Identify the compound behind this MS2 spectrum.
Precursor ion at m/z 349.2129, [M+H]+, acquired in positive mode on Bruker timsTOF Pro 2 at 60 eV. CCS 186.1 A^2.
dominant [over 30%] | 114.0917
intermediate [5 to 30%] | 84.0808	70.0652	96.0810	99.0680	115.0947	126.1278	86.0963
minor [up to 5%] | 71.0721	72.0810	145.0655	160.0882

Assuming [M+H]+, subtracting the adduct gives 349.2129 - 1.0073 = 348.2056 Da for the neutral.
Elemental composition C19H28N2O4 (+2.1 ppm, RDBE 7), picked from 31 formulas within 10 ppm.
Explained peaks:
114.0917 C6H12NO+, loss of C13H17NO3
99.0680 C5H9NO+, loss of C14H20NO3
96.0810 C6H10N+, loss of C13H19NO4
84.0808 C5H10N+, loss of C14H19NO4
70.0652 C4H8N+, loss of C15H21NO4; pyrrolinium (proline/pyrrolidine immonium)
Substructures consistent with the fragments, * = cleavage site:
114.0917 *CN1CCOC(C)C1
99.0680 *N1CCOC(C)C1
70.0652 *C1CCCN1*
Confirmed: COc1ccc(C2CCCN2C(=O)CN2CCOC(C)C2)cc1OC (C19H28N2O4).
